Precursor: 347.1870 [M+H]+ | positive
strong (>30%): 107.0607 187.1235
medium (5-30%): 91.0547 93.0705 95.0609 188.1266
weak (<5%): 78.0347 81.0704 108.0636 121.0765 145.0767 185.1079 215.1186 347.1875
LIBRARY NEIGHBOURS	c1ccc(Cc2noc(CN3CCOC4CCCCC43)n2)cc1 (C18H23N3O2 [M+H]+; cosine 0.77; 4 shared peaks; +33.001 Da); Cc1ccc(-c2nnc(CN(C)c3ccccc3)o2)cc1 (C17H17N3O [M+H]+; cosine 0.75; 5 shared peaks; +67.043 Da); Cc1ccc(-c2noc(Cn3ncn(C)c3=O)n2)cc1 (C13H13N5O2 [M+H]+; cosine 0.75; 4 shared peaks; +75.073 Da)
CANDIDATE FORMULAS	C21H22N4O (+1.0 ppm), C21H30S2 (+2.4 ppm), C16H22F4N4 (+4.8 ppm), C18H28F2O2S (+5.5 ppm), C14H27N4O4P (+7.9 ppm); 46 CHNOPSFCl formulas within 10 ppm
FORMULA	C21H22N4O
FRAGMENTS	187.1235 C12H15N2+; 107.0607 C6H7N2+; 91.0547 C7H7+
SMILES	c1ccc(Cc2noc(C34CCCC3CN(c3ccccn3)C4)n2)cc1
NAME	2-[(3aS,6aS)-3a-(3-benzyl-1,2,4-oxadiazol-5-yl)-octahydrocyclopenta[c]pyrrol-2-yl]pyridine
INSTRUMENT	Bruker timsTOF Pro 2
COLLISION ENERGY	40 eV
CCS	177.0
